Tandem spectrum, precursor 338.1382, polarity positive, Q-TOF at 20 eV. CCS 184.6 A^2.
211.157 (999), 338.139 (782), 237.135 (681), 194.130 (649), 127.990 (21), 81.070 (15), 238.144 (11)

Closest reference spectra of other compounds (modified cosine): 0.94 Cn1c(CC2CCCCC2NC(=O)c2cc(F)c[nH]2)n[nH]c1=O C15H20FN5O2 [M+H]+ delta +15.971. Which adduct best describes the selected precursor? [M+H]+. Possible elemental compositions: C15H20ClN5O2 (+1.1 ppm), C10H23ClF3N5S (-1.6 ppm), C14H24ClNO6 (+5.1 ppm), C18H18F3NO2 (+5.8 ppm), C18H24FNS2 (-7.4 ppm); 56 CHNOPSFCl formulas within 10 ppm. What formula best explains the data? C15H20ClN5O2. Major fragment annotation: 237.135 C11H17N4O2+, 211.157 C10H19N4O+, 194.130 C10H16N3O+. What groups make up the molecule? amide, aryl chloride. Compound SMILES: Cn1c(CC2CCCCC2NC(=O)c2cc(Cl)c[nH]2)n[nH]c1=O.
